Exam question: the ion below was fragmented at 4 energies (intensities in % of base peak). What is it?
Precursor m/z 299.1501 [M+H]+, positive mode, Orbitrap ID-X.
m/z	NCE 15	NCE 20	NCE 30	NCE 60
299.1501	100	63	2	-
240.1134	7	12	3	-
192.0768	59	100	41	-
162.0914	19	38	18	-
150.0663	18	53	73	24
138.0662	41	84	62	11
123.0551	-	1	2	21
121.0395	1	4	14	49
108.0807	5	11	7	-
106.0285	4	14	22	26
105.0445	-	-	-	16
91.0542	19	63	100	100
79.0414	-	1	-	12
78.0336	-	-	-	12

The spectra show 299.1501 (C16H19N4O2+) as the strongest signal at low energy, with 91.0542 (C7H7+) taking its place at high energy.
1. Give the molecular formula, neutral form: C16H18N4O2
2. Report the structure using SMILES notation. c1ccc(CNC(=O)CCNNC(=O)c2ccncc2)cc1
3. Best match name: Nialamide
